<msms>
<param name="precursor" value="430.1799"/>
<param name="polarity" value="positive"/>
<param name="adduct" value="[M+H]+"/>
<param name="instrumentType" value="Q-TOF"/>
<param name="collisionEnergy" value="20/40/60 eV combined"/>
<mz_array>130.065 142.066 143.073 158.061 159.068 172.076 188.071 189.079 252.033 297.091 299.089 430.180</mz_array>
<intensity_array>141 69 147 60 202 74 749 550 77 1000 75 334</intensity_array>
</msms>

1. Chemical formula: C22H27N3O4S
2. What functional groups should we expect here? amide, aniline nitrogen, sulfonamide, benzene ring, morpholine
3. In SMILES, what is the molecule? CN(C)S(=O)(=O)c1ccc(N2CCOCC2)c(C(=O)N2CCCc3ccccc32)c1
